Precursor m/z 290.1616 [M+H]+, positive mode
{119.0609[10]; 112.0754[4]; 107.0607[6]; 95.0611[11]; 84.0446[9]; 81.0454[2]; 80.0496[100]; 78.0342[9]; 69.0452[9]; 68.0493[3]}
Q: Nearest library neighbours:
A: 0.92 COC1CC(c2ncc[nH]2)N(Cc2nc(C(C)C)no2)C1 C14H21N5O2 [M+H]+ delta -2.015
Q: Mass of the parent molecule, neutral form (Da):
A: 289.1539
Q: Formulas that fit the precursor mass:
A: C14H19N5O2 (+1.6 ppm), C9H20ClN9 (+4.5 ppm), C13H24ClN3O2 (-4.8 ppm), C13H23NO6 (+6.2 ppm); 11 CHNOPSFCl formulas within 10 ppm
Q: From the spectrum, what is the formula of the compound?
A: C14H19N5O2
Q: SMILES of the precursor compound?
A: COC1CC(c2ncc[nH]2)N(Cc2nc(C3CC3)no2)C1
Q: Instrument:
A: Bruker timsTOF Pro 2
Q: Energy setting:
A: 60 eV
Q: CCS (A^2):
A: 167.8
